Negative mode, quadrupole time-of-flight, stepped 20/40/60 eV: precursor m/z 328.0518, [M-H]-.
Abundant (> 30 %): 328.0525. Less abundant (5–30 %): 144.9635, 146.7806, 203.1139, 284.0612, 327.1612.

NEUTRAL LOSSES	CO2 (carbon dioxide) to 284.0612
FORMULA	C15H17Cl2NO3
GROUPS	carboxylic acid, amide, benzene ring, aryl chloride
SMILES	O=C(O)CC1CCCN(C(=O)c2ccc(Cl)cc2Cl)CC1
